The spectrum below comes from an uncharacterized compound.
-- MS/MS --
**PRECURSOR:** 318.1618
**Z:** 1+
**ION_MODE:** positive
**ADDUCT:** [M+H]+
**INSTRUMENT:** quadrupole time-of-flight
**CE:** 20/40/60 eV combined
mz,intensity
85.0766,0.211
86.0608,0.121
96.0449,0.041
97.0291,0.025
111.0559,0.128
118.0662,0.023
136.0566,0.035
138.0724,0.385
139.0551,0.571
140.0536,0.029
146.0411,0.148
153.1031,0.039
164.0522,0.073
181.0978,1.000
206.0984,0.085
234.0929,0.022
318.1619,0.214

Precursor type [M+H]+; M(neutral) = 318.1618 - 1.0073 = 317.1545 Da.
10 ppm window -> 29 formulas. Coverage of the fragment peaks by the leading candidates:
C8H22F2N7O2P +1.4 ppm, 75%
C17H20FN3O2 +1.8 ppm, 95%
C10H17F2N9O +6.7 ppm, 93%
C12H23N5O3S +7.5 ppm, 78%
C17H20FN3O2 or C10H17F2N9O? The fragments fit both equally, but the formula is C17H20FN3O2 (+1.8 ppm, RDBE 9).
Can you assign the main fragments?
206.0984 C12H13FNO+, loss of C5H8N2O
181.0978 C9H13N2O2+, loss of C8H8FN
164.0522 C9H7FNO+, loss of C8H14N2O
146.0411 C9H5FN+, loss of C8H16N2O2
138.0724 C8H9FN+, loss of C9H12N2O2
136.0566 C8H7FN+, loss of C9H14N2O2
96.0449 C5H6NO+, loss of C12H15FN2O
86.0608 C4H8NO+, loss of C13H13FN2O
85.0766 C4H9N2+, loss of C13H12FNO2
Substructure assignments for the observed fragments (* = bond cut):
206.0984 *CCCC(=O)N1CCc2c(F)cccc21
181.0978 *C(=O)CCCc1nc(CCC)no1
164.0522 *C(=O)N1CCc2c(F)cccc21
138.0724 *N1CCc2c(F)cccc21
Here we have 1-(4-fluoro-2,3-dihydro-1H-indol-1-yl)-4-(3-propyl-1,2,4-oxadiazol-5-yl)butan-1-one, C17H20FN3O2, whose SMILES is CCCc1noc(CCCC(=O)N2CCc3c(F)cccc32)n1.
